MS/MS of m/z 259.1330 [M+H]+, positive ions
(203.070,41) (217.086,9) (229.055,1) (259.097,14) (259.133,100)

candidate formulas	C7H20FN4O3P (+0.1 ppm), C16H18O3 (+0.5 ppm), C6H16F2N6O3 (+2.0 ppm), C11H19ClN4O (+3.8 ppm), C13H19FO4 (-3.9 ppm); 10 CHNOPSFCl formulas within 5 ppm
formula	C16H18O3
precursor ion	C16H19O3+
rdbe	8
smiles	c12c(C)cccc1oc(OC)c(C(C)(C)C=C)c2=O
instrument	Orbitrap ID-X
collision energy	NCE 20
